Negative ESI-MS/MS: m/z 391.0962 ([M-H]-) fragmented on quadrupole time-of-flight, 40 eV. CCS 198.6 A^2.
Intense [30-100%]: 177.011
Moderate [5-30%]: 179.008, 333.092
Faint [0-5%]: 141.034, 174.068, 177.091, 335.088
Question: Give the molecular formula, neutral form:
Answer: C21H17ClN4O2
Question: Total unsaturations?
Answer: 15
Question: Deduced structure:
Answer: Cn1cnnc1-c1cccc(NC(=O)COc2ccc(Cl)c3ccccc23)c1
